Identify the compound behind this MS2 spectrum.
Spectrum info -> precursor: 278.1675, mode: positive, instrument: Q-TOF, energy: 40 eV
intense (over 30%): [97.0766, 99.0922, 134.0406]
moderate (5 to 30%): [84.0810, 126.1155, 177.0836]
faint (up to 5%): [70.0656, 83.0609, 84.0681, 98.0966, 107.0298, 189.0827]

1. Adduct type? [M+H]+
2. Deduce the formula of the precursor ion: C15H21FN3O+
3. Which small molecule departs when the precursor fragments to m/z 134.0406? C7H16N2O
4. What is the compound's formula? C15H20FN3O
5. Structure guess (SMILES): CC(O)CN1CCN(Cc2ccc(F)cc2C#N)CC1
6. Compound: 5-fluoro-2-{[4-(2-hydroxypropyl)piperazin-1-yl]methyl}benzonitrile
